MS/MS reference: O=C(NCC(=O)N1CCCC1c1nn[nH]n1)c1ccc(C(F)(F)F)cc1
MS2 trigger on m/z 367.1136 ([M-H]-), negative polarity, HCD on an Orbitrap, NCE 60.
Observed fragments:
tall [above 30% of base peak]:
42.0093, 138.0778 [C5H8N5-], 145.0263, 184.0369
medium [5-30%]:
228.0275 [C10H5F3NO2-]
